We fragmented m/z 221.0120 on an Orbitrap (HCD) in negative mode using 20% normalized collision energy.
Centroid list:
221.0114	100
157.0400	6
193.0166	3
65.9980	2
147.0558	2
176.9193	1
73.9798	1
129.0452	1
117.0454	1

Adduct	[M-H]-
Neutral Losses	CO (carbon monoxide) to 193.0166
Formula	C10H7ClN2O2
Rdbe	8
Groups	benzene ring; aryl chloride
Smiles	O=c1cc(Cl)[nH]n(-c2ccccc2)c1=O
